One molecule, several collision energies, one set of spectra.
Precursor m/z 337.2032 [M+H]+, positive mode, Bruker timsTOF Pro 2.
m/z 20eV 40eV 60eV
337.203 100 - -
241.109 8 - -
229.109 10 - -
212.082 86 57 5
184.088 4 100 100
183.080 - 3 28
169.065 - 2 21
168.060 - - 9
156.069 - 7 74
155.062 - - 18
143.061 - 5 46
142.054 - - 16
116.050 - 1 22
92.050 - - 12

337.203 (C20H25N4O+) rules the low-energy spectrum, and 184.088 (C11H10N3+) rules the high-energy one.
- Assign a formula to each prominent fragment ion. 229.109 C12H13N4O+; 212.082 C12H10N3O+; 184.088 C11H10N3+; 183.080 C13H11O+; 169.065 C12H9O+; 156.069 C10H8N2+; 155.062 C10H7N2+; 143.061 C9H7N2+
- Formula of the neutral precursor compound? C20H24N4O
- Candidate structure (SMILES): Cc1ccc(Nc2cccc(C(=O)N3CCC3C3CCCC3)c2)nn1
